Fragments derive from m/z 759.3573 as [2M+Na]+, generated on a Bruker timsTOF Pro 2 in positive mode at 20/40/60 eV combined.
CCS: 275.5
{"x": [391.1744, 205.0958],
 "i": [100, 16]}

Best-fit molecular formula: C20H24N4O3
Structure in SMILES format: Cc1cc(C(=O)NC(Cc2c[nH]c3ccccc23)C(=O)O)nn1C(C)(C)C
